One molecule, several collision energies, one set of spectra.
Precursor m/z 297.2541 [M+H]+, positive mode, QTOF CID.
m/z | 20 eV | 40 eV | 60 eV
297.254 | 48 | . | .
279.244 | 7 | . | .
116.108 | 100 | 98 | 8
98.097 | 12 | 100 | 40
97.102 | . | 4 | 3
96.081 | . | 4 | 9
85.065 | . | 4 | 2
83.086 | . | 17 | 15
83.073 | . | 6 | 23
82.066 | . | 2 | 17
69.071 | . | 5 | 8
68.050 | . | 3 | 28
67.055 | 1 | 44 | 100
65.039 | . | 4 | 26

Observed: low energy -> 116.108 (C6H14NO+) base peak; high energy -> 67.055 (C5H7+) base peak.
Q: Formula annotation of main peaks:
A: 116.108 C6H14NO+; 98.097 C6H12N+; 83.086 C6H11+; 83.073 C5H9N+; 82.066 C5H8N+; 68.050 C4H6N+; 67.055 C5H7+; 65.039 C5H5+
Q: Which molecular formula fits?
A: C17H32N2O2
Q: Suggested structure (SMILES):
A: CC(C)CC1(CNC(=O)N(C)CC2CC(O)C2)CCCC1
